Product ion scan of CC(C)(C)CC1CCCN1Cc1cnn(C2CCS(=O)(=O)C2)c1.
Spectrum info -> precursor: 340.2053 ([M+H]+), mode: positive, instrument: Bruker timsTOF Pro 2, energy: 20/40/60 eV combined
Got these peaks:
81.045	55
140.144	4
199.054	100
201.051	6
340.206	73
